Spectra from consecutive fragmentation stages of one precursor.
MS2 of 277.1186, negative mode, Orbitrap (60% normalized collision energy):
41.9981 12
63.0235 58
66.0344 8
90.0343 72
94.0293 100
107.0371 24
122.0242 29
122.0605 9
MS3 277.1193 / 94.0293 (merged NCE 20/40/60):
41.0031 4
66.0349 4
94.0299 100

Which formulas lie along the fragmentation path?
C14H17N2O4-, minus C9H13NO3 gives C5H4NO-
Adduct: [M-H]-
Formula: C14H18N2O4
Smiles: COCc1cncc(C(=O)N2CCCC(C(=O)O)C2)c1
